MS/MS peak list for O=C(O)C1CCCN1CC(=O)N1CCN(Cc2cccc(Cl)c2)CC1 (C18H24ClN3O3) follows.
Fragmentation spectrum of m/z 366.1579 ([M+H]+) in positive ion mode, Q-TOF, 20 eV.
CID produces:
**tall** 128.071 [C6H10NO2+],320.154 [C17H23ClN3O+],366.159 [C18H25ClN3O3+]
**medium** 211.100 [C11H16ClN2+]
**short** 100.076 [C5H10NO+]
